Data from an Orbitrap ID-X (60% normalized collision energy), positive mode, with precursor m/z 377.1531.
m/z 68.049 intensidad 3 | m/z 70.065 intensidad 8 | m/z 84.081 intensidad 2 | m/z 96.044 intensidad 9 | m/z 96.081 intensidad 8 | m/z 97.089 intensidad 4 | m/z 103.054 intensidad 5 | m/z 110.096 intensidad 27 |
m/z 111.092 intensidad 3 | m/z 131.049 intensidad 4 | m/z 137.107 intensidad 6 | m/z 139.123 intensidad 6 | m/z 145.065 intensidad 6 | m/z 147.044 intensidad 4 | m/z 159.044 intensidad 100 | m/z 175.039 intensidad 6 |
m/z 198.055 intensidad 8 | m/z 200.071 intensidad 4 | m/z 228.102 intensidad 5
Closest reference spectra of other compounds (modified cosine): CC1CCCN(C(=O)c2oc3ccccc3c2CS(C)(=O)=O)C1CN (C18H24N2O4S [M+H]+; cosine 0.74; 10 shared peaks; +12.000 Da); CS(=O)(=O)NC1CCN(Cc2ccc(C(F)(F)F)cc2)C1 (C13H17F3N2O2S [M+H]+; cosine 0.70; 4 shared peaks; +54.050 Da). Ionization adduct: [M+H]+. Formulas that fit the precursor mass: C17H18F2N6O2 (-0.3 ppm), C19H24N2O4S (+0.4 ppm), C12H27ClFN4O4P (+4.2 ppm); 57 CHNOPSFCl formulas within 5 ppm. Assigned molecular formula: C19H24N2O4S. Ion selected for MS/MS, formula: C19H25N2O4S+. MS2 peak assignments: 198.055 C12H8NO2+, 159.044 C10H7O2+, 110.096 C7H12N+, 96.081 C6H10N+, 96.044 C5H6NO+. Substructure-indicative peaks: 70.065 = pyrrolinium (proline/pyrrolidine immonium). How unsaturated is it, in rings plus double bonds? 9. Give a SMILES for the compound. CS(=O)(=O)Cc1c(C(=O)N2CCC(N3CCCC3)C2)oc2ccccc12. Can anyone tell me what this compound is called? 1'-[3-(methanesulfonylmethyl)-1-benzofuran-2-carbonyl]-1,3'-bipyrrolidine.
